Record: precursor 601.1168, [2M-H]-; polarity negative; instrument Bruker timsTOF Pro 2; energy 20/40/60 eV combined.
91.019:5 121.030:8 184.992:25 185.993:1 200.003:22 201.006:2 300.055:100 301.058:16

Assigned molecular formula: C12H15NO6S. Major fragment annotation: 300.055 C12H14NO6S-, 200.003 C7H6NO4S-, 184.992 C7H5O4S-. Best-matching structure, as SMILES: CC(C)C(NS(=O)(=O)c1cccc2c1OCO2)C(=O)O.
